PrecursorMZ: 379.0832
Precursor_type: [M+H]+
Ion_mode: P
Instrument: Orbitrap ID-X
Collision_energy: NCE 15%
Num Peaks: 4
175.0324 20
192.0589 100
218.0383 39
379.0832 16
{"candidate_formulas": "C17H13F3N4OS (-0.8 ppm), C22H10N4O3 (+1.7 ppm), C12H17F3O10 (-3.9 ppm); 84 CHNOPSFCl formulas within 5 ppm", "formula": "C17H13F3N4OS", "fragments": "218.0383 C10H8N3OS+, 192.0589 C9H10N3S+, 175.0324 C9H7N2S+", "groups": "urea, benzene ring, thiophene, trifluoromethyl", "smiles": "O=C(NCc1nccnc1-c1ccsc1)Nc1ccc(C(F)(F)F)cc1"}
